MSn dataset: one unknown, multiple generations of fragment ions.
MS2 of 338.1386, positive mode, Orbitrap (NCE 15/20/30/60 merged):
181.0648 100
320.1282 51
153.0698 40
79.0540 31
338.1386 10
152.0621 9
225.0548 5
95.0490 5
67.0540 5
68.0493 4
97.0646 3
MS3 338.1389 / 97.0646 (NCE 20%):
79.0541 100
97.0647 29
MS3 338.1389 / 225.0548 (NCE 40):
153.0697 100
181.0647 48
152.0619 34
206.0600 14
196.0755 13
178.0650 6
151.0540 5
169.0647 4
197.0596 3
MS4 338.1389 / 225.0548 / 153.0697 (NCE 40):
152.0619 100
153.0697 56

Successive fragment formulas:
C20H20NO4+, minus C14H11NO3 gives C6H9O+
C20H20NO4+, minus C6H11NO gives C14H9O3+, minus C2O3 gives C12H9+
1. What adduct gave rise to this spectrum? [M+H]+
2. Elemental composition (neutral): C20H19NO4
3. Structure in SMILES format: c1ccc(-c2ccccc2C(=O)NC2CC3CCC2O3)c(C(=O)O)c1
